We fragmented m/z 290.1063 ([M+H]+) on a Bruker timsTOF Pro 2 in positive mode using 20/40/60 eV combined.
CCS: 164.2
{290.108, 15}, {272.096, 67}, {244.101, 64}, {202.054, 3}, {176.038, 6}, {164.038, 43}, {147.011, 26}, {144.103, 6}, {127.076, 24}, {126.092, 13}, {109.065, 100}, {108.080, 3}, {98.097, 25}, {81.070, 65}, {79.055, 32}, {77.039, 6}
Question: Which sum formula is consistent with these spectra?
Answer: C12H19NO5S
Question: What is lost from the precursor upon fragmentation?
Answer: H2O (water) to 272.096
Question: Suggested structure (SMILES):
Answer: C(=O)(O)C(CNC(=O)C1CCCS1(=O)=O)CC1CC1
Question: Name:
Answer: 2-(cyclopropylmethyl)-3-[(1,1-dioxo-1lambda6-thiolan-2-yl)formamido]propanoic acid
